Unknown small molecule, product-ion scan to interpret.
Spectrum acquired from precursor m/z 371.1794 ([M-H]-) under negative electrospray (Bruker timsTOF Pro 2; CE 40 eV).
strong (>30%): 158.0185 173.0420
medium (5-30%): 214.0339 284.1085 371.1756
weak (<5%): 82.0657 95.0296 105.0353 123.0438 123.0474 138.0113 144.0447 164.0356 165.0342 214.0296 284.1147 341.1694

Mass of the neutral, [M-H]- basis: 371.1794 + 1.0073 = 372.1867 Da
72 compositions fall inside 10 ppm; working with C18H26F2N2O4 (+1.6 ppm; RDBE 6).
Subformula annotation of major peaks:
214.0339 C9H6F2NO3-, loss of C9H19NO
173.0420 C8H7F2O2-, loss of C10H18N2O2
164.0356 C8H6NO3-, loss of C10H19F2NO
158.0185 C7H4F2O2-, loss of C11H21N2O2
Pieces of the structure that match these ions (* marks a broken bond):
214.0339 *NC(=O)c1ccc(OC(F)F)c(OC)c1
173.0420 *c1ccc(OC(F)F)c(OC)c1
164.0356 *NC(=O)c1ccc(O*)c(OC)c1
158.0185 *Oc1cc(*)ccc1OC(F)F
Assigned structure COc1cc(C(=O)NCC(C(C)C)N2CCOCC2)ccc1OC(F)F; molecular formula C18H26F2N2O4.
Stereoisomers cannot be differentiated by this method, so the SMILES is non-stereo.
